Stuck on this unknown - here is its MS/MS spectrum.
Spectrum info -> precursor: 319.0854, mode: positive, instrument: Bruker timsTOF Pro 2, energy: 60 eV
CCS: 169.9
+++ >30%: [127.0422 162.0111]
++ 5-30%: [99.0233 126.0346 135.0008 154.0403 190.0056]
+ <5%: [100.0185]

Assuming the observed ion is [M+H]+, M is 319.0854 - 1.0073 = 318.0781 Da.
10 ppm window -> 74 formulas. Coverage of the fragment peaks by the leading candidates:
C16H15ClN2O3 +3.2 ppm, 100%
C15H15N2O4P +3.7 ppm, 100%
C14H12ClFN6 -4.6 ppm, 100%
C8H19ClN4O5S +5.2 ppm, 93%
C14H11FN4O4 +5.3 ppm, 97%
Fragment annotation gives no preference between C16H15ClN2O3 and C15H15N2O4P; C16H15ClN2O3 is the formula (+3.2 ppm, RDBE 10).
Peak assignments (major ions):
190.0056 C10H5ClNO+, loss of C6H11NO2
162.0111 C9H5ClN+, loss of C7H11NO3
127.0422 C9H5N+, loss of C7H11ClNO3
126.0346 C9H4N+, loss of C7H12ClNO3
Each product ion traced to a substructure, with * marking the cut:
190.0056 *C(=O)c1cc(Cl)cc2cccnc12
162.0111 *c1cc(Cl)cc2cccnc12
127.0422 *c1cc(*)c2ncccc2c1
126.0346 *c1cc(*)c2ncccc2c1
Hence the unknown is O=C(O)C1CCN(C(=O)c2cc(Cl)cc3cccnc23)CC1, corresponding to C16H15ClN2O3.
Other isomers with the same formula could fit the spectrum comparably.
